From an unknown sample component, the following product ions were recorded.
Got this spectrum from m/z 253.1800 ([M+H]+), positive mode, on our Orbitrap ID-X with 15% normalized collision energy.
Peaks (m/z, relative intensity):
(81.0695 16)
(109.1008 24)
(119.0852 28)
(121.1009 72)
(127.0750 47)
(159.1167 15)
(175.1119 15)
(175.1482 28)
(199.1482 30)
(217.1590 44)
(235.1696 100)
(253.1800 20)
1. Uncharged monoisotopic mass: 252.1725
2. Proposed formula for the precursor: C15H25O3+
3. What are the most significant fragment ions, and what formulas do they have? 235.1696 C15H23O2+; 217.1590 C15H21O+; 127.0750 C7H11O2+; 121.1009 C9H13+; 119.0852 C9H11+
4. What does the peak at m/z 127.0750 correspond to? C7H11O2+
5. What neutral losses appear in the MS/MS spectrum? H2O (water) to 235.1696, H4O2 (two waters) to 217.1590
6. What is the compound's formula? C15H24O3
7. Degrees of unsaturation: 4
8. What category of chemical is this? Fatty Acyls / Fatty acids and conjugates
9. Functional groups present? carboxylic acid, ketone
10. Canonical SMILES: C=C(C=CC(CCC(=O)O)C(C)C)CCC(C)=O
11. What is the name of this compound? (4S)-7-methylidene-10-oxo-4-(propan-2-yl)undec-5-enoic acid
